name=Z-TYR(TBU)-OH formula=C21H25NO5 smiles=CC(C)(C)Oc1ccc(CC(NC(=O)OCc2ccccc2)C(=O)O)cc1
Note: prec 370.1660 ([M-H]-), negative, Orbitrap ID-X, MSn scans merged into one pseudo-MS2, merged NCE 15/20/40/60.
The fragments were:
- S (> 30 %): 41.9983 [CNO-]	106.0423 [C7H6O-]	219.1024 [C13H15O3-]	262.1077 [C14H16NO4-]
- M (5–30 %): 117.0346 [C8H5O-]	118.0424 [C8H6O-]	119.0502 [C8H7O-]	163.1127 [C11H15O-]
- W (≤ 5 %): 107.0502 [C7H7O-]	162.0321 [C9H6O3-]
